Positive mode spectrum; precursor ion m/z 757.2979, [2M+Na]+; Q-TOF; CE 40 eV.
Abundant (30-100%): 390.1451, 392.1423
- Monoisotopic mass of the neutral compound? 367.1550
- Molecular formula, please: C19H26ClNO4
